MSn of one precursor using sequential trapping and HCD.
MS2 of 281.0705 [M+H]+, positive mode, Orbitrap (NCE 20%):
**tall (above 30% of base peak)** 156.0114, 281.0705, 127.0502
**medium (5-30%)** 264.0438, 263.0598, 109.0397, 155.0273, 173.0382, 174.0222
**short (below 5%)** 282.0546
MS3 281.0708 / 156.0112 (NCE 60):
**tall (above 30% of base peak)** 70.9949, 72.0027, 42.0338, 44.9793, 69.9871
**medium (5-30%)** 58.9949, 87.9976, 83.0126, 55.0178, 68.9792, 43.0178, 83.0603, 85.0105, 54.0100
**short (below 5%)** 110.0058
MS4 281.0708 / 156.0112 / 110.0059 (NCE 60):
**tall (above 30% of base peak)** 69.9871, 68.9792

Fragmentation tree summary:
C11H13N4O3S+, minus C5H7N3O gives C6H6NO2S+, minus CH2O2 gives C5H4NS+
Question: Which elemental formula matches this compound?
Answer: C11H12N4O3S
Question: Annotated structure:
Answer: Cc1cc(C(=O)NCc2nc(C)c(C(=O)O)s2)n[nH]1
